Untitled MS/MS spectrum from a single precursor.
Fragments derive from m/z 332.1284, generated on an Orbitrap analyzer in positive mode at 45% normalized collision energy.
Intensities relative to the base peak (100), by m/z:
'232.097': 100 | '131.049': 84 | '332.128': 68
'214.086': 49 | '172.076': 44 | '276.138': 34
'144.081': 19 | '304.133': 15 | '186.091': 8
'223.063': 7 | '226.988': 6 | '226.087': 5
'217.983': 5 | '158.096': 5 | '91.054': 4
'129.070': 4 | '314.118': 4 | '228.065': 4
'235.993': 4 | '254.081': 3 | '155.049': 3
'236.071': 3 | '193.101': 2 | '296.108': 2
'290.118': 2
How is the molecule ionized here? [M+H]+. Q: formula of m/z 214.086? C13H12NO2+. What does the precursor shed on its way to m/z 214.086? C8H6O. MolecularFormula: C21H17NO3. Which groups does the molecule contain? ketone; phenol; benzene ring; pyridine. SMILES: O=C1CC(c2ccccc2)Cc2[nH]c(=O)c(-c3ccccc3)c(O)c21.
